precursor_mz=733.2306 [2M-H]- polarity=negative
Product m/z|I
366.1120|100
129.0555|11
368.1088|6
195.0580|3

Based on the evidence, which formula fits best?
C18H22ClNO5
Annotated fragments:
366.1120 C18H21ClNO5-; 195.0580 C11H12ClO-; 129.0555 C6H9O3-
Deduced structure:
c1(Cl)ccccc1C1(C(=O)N2CCOC(CC(=O)O)C2)CCOCC1
Instrument:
Bruker timsTOF Pro 2
Energy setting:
20/40/60 eV combined
CCS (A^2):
256.3
